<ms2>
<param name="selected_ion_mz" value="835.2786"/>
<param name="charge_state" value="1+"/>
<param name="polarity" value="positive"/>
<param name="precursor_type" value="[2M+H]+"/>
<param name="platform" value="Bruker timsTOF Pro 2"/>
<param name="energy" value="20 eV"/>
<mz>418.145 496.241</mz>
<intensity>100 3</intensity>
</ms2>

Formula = C20H23N3O5S
